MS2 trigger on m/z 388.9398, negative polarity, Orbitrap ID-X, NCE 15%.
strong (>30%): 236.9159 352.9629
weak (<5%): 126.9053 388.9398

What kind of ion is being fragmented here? [M+Cl]-. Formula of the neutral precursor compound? C9H11IN2O5. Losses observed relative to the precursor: ClH (hydrogen chloride) to 352.9629. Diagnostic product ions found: 126.9053 = iodide. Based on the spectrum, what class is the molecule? Pyrimidine 2-deoxyribonucleosides. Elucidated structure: O=c1[nH]c(=O)n(C2CC(O)C(CO)O2)cc1I. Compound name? idoxuridine.
